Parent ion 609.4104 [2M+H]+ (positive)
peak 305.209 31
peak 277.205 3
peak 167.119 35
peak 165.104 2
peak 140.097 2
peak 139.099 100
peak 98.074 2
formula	C15H24N6O
smiles	CCn1nncc1CNCC1CCCOC1c1cnn(C)c1
instrument	Bruker timsTOF Pro 2
collision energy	40 eV
ccs	268.6
